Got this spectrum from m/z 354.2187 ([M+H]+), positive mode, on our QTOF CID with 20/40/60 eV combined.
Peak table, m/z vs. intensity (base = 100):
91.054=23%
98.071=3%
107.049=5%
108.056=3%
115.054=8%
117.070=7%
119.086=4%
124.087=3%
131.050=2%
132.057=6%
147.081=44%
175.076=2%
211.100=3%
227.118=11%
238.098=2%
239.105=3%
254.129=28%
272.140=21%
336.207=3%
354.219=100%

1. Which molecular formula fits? C21H27N3O2
2. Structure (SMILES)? COc1cccc(C2(C(=O)Nc3cc(C)n(C4CCCCC4)n3)CC2)c1
